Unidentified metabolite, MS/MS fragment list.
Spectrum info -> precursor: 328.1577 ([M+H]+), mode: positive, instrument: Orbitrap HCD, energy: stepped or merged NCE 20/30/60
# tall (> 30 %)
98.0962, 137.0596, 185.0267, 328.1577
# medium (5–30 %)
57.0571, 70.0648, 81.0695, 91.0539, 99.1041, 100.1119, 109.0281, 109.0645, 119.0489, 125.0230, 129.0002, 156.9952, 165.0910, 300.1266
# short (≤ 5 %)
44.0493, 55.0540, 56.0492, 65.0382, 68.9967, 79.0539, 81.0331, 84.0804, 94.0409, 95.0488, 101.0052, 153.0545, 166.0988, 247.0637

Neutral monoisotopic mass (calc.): 327.1504
Determine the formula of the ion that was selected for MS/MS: C16H26NO4S+
Assign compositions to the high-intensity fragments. 185.0267 C8H9O3S+, 137.0596 C8H9O2+, 98.0962 C6H12N+, 81.0695 C6H9+, 70.0648 C4H8N+
Any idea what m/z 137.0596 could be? C8H9O2+
The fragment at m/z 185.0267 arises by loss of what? C8H17NO
Give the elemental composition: C16H25NO4S
Degrees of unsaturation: 5
Functional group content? sulfonamide, benzene ring
Propose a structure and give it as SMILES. CCOc1ccc(OCC)c(S(=O)(=O)N2CCCCCC2)c1
